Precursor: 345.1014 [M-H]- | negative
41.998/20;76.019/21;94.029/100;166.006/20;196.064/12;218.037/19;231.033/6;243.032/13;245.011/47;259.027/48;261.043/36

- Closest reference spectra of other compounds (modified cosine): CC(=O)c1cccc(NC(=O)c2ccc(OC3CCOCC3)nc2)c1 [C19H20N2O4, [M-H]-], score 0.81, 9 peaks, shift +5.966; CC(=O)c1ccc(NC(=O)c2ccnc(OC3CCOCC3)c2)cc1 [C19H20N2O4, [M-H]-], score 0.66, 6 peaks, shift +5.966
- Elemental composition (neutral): C18H19ClN2O3
- Precursor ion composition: C18H18ClN2O3-
- Which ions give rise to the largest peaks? 261.043 C13H10ClN2O2-; 259.027 C13H8ClN2O2-; 245.011 C12H6ClN2O2-; 243.032 C13H8ClN2O-; 196.064 C12H8N2O-; 94.029 C5H4NO-; 76.019 C5H2N-; 41.998 CNO-
- Any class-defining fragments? 41.998 = cyanate
- Structure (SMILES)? Cc1ccc(Cl)cc1NC(=O)c1ccc(OC2CCOCC2)nc1
- Instrument: Orbitrap ID-X
- Energy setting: 60% (normalized)
